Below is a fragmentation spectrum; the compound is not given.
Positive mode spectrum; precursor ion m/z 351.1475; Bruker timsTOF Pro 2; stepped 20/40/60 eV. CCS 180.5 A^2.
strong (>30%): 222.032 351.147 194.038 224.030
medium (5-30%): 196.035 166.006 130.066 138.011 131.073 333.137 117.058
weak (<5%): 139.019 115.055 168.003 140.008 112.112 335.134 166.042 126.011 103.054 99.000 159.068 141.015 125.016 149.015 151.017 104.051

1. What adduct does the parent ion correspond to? [M+H]+
2. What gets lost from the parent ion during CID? H2O (water) to 333.137
3. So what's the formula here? C18H23ClN2O3
4. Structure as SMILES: O=C(c1cc(N2CCCC2=O)ccc1Cl)N1CCCCC(CO)C1
